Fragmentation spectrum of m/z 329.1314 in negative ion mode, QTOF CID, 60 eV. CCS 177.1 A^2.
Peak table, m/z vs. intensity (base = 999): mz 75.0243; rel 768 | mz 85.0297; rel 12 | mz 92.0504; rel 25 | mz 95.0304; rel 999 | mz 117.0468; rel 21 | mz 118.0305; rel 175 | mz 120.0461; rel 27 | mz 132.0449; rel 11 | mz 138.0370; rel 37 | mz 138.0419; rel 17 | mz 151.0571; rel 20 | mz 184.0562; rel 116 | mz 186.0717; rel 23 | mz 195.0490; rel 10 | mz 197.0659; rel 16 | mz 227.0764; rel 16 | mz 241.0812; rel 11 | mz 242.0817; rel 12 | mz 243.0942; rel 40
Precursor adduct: [M-H]-. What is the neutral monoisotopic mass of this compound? 330.1380. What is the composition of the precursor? C18H18FN2O3-. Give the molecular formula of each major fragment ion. 184.0562 C12H7FN-, 95.0304 C6H4F-, 75.0243 C6H3-. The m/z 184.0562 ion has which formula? C12H7FN-. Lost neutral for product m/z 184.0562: C6H11NO3. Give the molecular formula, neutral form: C18H19FN2O3. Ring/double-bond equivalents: 10. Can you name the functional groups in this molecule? amide; alcohol; benzene ring; aryl fluoride. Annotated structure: CC(C)(O)C(=O)NCc1cccc(NC(=O)c2cccc(F)c2)c1.
